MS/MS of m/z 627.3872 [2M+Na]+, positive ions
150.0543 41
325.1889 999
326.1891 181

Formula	C18H26N2O2
Smiles	O1CCCC1CNC(=O)N1CCC(c2ccccc2)C(C)C1
Instrument	Bruker timsTOF Pro 2
Collision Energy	60 eV
Ccs	252.3
